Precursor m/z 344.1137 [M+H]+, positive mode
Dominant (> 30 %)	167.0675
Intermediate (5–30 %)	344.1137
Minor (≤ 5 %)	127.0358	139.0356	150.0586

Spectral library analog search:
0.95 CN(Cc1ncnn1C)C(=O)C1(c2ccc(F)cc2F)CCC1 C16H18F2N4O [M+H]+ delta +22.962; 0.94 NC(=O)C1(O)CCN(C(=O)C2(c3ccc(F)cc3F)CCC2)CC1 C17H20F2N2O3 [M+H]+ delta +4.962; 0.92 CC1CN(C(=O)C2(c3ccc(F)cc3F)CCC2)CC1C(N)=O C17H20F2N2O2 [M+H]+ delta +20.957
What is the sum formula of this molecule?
C16H19F2NO3S
Precursor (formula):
C16H20F2NO3S+
Which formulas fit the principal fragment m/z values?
167.0675 C10H9F2+
Identify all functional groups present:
amide; sulfone; benzene ring; aryl fluoride
Which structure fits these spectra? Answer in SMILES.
c1cc(C2(C(=O)NC3CCS(=O)(=O)C3C)CCC2)c(F)cc1F
Chemical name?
1-(2,4-difluorophenyl)-N-[(2S,3S)-2-methyl-1,1-dioxo-1lambda6-thiolan-3-yl]cyclobutane-1-carboxamide
Instrument:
Bruker timsTOF Pro 2
Which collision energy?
20 eV
